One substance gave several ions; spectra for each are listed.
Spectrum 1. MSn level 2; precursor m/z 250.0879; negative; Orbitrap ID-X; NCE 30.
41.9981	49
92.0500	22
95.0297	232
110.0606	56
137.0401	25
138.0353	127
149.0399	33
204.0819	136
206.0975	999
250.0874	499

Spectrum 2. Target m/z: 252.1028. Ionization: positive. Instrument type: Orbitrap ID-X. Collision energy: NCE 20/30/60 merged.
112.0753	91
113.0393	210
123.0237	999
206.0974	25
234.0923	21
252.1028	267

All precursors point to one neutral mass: 251.0952 from 250.0879 as [M-H]-, 251.0955 from 252.1028 as [M+H]+.
Formula: C13H14FNO3
Fragments: from the [M+H]+ precursor, 123.0237 C7H4FO+, 112.0753 C6H10NO+
Smiles: O=C(O)C1CCN(C(=O)c2ccc(F)cc2)CC1
